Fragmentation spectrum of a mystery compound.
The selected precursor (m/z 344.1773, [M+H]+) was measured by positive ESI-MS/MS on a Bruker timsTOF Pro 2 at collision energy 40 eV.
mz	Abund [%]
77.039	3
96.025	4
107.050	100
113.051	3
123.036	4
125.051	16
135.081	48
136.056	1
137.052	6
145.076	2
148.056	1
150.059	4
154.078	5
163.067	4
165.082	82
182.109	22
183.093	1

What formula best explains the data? C19H22FN3O2
Report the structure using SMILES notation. C(C)Oc1ccc(CC(=O)NC2CCN(c3ncccc3F)C2)cc1
